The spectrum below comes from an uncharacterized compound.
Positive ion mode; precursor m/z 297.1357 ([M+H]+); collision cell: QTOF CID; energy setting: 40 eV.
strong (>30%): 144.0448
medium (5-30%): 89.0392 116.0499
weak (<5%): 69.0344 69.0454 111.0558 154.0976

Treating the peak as [M+H]+ leaves a neutral of 297.1357 - 1.0073 = 296.1284 Da.
Mass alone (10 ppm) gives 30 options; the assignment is C16H16N4O2, error +3.7 ppm, RDBE 11.
Key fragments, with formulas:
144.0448 C9H6NO+, loss of C7H11N3O
116.0499 C8H6N+, loss of C8H11N3O2
69.0454 C3H5N2+, loss of C13H12N2O2
Cleavage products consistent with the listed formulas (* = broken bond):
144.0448 *C(=O)c1cc2ccccc2[nH]1
116.0499 *c1cc2ccccc2[nH]1
69.0454 *n1cccn1
The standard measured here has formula C16H16N4O2 and structure O=C(NC1CC(O)C1n1cccn1)c1cc2ccccc2[nH]1.
